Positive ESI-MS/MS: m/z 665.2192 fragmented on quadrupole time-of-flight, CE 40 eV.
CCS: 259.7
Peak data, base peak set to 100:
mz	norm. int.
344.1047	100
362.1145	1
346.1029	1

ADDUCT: [2M+Na]+
NEUTRAL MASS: 321.1147
FORMULA: C15H19N3O3S
